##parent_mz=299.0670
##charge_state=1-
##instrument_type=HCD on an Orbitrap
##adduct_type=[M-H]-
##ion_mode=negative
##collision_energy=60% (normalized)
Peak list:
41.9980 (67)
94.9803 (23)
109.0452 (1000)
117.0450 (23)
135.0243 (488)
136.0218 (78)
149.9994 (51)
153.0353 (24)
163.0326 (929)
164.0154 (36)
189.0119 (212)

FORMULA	C16H13FN2OS
SMILES	Cc1nc2ccc(NC(=O)Cc3ccc(F)cc3)cc2s1
